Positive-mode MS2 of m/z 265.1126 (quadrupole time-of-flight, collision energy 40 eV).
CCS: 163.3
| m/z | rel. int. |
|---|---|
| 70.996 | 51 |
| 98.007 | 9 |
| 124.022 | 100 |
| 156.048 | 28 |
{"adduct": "[M+H]+", "candidate_formulas": "C7H11F3N8 (-2.1 ppm), C12H16N4OS (+3.2 ppm), C11H21ClN2OS (-3.7 ppm), C10H18FN2O3P (+5.4 ppm); 21 CHNOPSFCl formulas within 10 ppm", "formula": "C12H16N4OS", "fragments": "156.048 C7H10NOS+; 124.022 C6H6NS+; 98.007 C4H4NS+", "rdbe": "7", "groups": "methoxy, thiazole", "smiles": "COC(C)c1nc(Cn2cc(C3CC3)nn2)cs1", "name": "4-cyclopropyl-1-{[2-(1-methoxyethyl)-1,3-thiazol-4-yl]methyl}-1H-1,2,3-triazole"}
